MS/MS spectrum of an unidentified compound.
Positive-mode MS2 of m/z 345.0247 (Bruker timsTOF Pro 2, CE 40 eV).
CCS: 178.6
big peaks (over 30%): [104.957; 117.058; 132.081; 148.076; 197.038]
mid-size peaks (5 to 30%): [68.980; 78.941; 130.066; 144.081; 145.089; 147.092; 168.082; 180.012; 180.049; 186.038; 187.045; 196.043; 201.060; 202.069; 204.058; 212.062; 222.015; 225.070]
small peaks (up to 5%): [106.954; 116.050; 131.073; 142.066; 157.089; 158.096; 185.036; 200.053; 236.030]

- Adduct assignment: [M+H]+
- Note: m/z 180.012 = C8H6NO2S+
- Which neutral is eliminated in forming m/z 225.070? C2HClN2S
- Empirical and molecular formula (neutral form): C12H13ClN4O2S2
- Number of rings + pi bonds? 8
- Translate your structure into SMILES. CC1Cc2cc(S(N)(=O)=O)ccc2N1Cc1nnsc1Cl
